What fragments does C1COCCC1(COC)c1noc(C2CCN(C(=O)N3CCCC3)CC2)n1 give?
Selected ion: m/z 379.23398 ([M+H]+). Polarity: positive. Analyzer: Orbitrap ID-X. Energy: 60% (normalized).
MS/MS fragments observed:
strong (>30%): 55.05398 [C4H7+] 84.08041 [C5H10N+] 98.05965 [C5H8NO+]
medium (5-30%): 56.01283 [C2H2NO+] 56.04928 [C3H6N+] 67.05387 [C5H7+] 70.06473 [C4H8N+] 112.07533 [C6H10NO+] 201.07667 [C10H9N4O+]
weak (<5%): 55.01750 [C3H3O+] 82.06498 [C5H8N+] 94.06471 [C6H8N+] 122.09616 137.07051 [C7H9N2O+]
